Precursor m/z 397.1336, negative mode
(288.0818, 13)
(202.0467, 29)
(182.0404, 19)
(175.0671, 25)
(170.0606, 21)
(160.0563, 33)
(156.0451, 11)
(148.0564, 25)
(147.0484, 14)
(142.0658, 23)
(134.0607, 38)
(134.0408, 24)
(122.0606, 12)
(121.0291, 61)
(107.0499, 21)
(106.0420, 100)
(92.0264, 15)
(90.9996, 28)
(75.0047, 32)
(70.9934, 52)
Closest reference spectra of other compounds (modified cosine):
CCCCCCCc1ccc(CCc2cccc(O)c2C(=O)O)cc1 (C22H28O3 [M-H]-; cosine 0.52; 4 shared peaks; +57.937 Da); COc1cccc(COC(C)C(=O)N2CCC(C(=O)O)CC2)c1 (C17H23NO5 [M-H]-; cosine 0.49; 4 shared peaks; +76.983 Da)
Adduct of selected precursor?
[M-H]-
Deduce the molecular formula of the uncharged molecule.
C20H19F5N2O
Mass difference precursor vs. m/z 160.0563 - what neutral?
C10H11F4NO
What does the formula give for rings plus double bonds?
10
Proposed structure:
C(Cc1c[nH]c2cc(F)ccc12)NCc1cccc(OCC(F)(F)C(F)F)c1
Identified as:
Idalopirdine
MS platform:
Orbitrap ID-X
CE:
60% (normalized)
